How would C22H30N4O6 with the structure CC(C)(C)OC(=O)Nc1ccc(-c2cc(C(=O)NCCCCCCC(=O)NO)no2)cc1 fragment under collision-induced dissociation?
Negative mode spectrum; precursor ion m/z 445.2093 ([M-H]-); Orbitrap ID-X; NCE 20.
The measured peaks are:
ms2 <- data.frame(productMz = c(159.0563, 185.0353, 203.0459, 259.1078, 371.1341),
  ab = c(8, 100, 3, 79, 19),
  ion = c("C9H7N2O-", "C10H5N2O2-", "C10H7N2O3-", "C14H15N2O3-", "C18H19N4O5-"))
